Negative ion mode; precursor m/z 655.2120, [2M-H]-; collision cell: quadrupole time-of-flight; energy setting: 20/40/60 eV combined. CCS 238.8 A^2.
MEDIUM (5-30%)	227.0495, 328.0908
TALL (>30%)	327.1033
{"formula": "C14H20N2O5S", "fragments": "227.0495 C9H11N2O3S-", "smiles": "CN(C)S(=O)(=O)c1ccc(C(=O)NC(C)(C)CC(=O)O)cc1"}
